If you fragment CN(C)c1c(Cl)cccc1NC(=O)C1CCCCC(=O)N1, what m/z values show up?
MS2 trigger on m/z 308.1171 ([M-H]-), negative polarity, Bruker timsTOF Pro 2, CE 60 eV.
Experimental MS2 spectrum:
(80.051 32) (117.047 100) (145.041 13) (165.995 55) (169.051 7) (181.018 54)
CCS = 173.6
